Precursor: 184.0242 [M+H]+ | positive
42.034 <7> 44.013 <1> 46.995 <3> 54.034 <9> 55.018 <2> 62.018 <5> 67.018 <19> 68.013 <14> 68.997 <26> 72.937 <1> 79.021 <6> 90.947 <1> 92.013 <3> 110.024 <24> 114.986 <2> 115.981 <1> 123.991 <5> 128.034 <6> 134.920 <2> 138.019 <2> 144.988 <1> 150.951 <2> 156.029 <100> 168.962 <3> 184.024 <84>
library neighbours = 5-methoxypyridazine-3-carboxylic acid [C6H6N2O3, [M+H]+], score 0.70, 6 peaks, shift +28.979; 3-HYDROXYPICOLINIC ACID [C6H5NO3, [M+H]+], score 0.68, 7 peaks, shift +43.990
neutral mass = 183.0168
candidate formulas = C7H5NO5 (+0.8 ppm), C5H7F2NO2S (+2.0 ppm), C8H9NS2 (-3.9 ppm)
formula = C7H5NO5
name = Chelidamic acid
smiles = [nH]1c(C(=O)O)cc(=O)cc1C(=O)O
instrument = Orbitrap ID-X
collision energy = merged NCE 20/30/60
